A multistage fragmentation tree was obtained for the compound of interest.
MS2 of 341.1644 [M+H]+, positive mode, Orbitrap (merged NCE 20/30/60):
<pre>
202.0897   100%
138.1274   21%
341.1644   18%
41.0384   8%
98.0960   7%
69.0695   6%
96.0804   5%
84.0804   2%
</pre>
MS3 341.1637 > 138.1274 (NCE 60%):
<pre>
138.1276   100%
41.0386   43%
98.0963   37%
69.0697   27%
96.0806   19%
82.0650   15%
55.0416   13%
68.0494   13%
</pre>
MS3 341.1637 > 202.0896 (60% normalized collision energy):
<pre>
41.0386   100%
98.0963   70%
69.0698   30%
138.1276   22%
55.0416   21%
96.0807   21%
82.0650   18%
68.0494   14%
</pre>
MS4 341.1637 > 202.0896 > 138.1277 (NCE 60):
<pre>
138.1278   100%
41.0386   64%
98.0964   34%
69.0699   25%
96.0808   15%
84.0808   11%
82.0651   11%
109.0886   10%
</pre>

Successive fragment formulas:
C15H25N4O3S+ -(C6H9N3O)-> C9H16NO2S+
Question: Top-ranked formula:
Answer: C15H24N4O3S
Question: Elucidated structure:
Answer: COc1nccnc1N(C)CC1CCN(S(=O)(=O)C2CC2)CC1
